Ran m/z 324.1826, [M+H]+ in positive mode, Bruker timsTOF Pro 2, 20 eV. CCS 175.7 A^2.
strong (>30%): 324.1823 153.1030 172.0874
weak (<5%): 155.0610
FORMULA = C18H21N5O
SMILES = CN(C)Cc1cc(OC2CCN(c3ncccc3C#N)C2)ccn1
